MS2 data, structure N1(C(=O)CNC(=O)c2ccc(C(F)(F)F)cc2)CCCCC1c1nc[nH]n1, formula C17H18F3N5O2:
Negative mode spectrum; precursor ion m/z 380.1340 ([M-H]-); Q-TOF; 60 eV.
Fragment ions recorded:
# Ion m/z	Abund	assignment
228.029	5	C10H5F3NO2-
202.048	3	C9H7F3NO-
184.038	40	C9H5F3N-
182.043	2	C9H6F2NO-
177.078	3	C8H9N4O-
164.032	6	C9H4F2N-
155.032	3
151.099	100	C7H11N4-
149.083	8	C7H9N4-
145.027	79	C7H4F3-
144.026	13
134.073	6	C7H8N3-
118.041	5	C6H4N3-
107.049	14	C7H7O-
99.020	10	C3H3N2O2-
82.040	3	C3H4N3-
81.033	3	C5H5O-
68.026	6	C2H2N3-
Ion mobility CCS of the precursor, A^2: 185.6
